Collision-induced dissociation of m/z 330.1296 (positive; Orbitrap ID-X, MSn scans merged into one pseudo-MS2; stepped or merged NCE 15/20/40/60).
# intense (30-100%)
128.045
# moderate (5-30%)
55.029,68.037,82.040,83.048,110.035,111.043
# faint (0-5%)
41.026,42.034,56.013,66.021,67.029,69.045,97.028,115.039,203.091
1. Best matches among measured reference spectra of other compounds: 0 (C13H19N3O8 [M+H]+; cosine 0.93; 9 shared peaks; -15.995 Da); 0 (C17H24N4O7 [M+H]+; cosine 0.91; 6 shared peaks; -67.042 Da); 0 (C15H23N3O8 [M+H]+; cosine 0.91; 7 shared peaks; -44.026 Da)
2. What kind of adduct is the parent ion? [M+H]+
3. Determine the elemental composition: C13H19N3O7
4. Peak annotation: 128.045 C4H6N3O2+; 111.043 C4H5N3O+; 110.035 C4H4N3O+; 83.048 C3H5N3+; 82.040 C3H4N3+; 69.045 C3H5N2+; 68.037 C3H4N2+
5. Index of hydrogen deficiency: 6
6. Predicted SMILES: CC(C)C(=O)OCC1OC(n2ccc(NO)nc2=O)C(O)C1O
